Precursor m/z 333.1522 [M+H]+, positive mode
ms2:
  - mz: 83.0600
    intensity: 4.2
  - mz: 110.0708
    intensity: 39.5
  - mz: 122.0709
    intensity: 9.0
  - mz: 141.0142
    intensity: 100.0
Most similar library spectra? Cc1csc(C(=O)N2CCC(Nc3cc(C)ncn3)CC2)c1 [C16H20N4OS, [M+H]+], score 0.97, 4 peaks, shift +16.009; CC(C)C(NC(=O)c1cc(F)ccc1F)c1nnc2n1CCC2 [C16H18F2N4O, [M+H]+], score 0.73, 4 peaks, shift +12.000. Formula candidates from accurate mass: C17H18F2N4O (+0.2 ppm), C17H26F2S2 (+1.6 ppm), C14H25ClN4OS (+3.5 ppm), C15H23F2N2O2P (-4.8 ppm), C14H24F4O2S (+4.8 ppm); 27 CHNOPSFCl formulas within 5 ppm. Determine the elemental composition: C17H18F2N4O. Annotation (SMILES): Cc1cc(NC2CCN(C(=O)c3c(F)cccc3F)CC2)ncn1. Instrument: Orbitrap ID-X. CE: NCE 60.
